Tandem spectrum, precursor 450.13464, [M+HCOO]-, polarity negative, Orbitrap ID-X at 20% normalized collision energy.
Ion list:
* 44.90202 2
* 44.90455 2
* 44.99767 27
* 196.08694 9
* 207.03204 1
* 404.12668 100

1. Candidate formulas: C14H22Cl2FN9 (+1.3 ppm), C22H20ClN5O (+2.0 ppm), C14H24ClF4N5S (-3.1 ppm); 72 CHNOPSFCl formulas within 5 ppm
2. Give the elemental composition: C22H20ClN5O
3. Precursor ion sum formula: C23H21ClN5O3-
4. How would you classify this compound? Diazinanes / Piperazines
5. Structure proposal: N#Cc1ccc(Cn2cncc2CN2CCN(c3cccc(Cl)c3)C(=O)C2)cc1
